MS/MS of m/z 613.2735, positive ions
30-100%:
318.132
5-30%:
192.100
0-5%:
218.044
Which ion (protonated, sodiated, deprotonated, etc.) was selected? [2M+Na]+
Proposed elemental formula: C15H21NO5
Fragment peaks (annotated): 318.132 C15H21NNaO5+; 192.100 C9H15NNaO2+
2D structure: CCOC1CC(NC(=O)c2coc(C)c2)(C(=O)O)C1(C)C
Instrument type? Bruker timsTOF Pro 2
Which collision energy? 20/40/60 eV combined
CCS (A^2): 252.9
